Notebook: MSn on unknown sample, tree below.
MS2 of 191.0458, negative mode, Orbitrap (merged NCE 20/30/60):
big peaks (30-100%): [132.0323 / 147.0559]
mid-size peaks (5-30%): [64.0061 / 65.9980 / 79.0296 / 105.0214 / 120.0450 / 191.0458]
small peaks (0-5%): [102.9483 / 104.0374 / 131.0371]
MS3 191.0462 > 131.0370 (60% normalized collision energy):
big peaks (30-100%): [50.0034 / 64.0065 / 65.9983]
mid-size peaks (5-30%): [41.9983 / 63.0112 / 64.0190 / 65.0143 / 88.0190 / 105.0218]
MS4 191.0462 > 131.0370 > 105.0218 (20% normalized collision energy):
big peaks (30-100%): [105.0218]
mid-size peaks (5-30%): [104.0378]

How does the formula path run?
C9H7N2O3- -(CH2NO2)-> C8H5NO- -(C2H2)-> C6H3NO-
adduct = [M-H]-
formula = C9H8N2O3
smiles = Cn1ncc2c(O)cc(C(=O)O)cc21
